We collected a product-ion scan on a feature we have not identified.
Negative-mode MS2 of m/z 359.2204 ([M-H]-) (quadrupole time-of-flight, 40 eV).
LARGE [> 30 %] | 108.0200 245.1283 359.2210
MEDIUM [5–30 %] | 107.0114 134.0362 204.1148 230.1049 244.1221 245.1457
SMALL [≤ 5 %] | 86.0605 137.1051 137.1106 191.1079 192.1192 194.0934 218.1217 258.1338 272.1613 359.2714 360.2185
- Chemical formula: C18H28N6O2
- Deduced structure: Cn1cc(C(=O)Nc2cnn(CCN3CCOCC3)c2)c(C(C)(C)C)n1
- Compound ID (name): 3-tert-butyl-1-methyl-N-{1-[2-(morpholin-4-yl)ethyl]-1H-pyrazol-4-yl}-1H-pyrazole-4-carboxamide
